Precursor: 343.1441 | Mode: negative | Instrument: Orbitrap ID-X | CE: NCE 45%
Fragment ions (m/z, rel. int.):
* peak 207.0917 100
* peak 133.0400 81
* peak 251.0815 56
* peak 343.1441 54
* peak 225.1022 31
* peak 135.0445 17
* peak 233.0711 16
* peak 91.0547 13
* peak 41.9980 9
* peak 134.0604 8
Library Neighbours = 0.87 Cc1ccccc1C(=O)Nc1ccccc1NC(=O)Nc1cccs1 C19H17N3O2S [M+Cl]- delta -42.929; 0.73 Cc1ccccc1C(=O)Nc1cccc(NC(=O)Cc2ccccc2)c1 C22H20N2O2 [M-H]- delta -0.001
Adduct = [M-H]-
Formula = C22H20N2O2
Fragments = 251.0815 C15H11N2O2-, 233.0711 C15H9N2O-, 225.1022 C14H13N2O-, 207.0917 C14H11N2-, 134.0604 C8H8NO-, 133.0400 C7H5N2O-, 91.0547 C7H7-, 41.9980 CNO-
Smiles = Cc1ccccc1C(=O)Nc1ccccc1NC(=O)c1ccccc1C
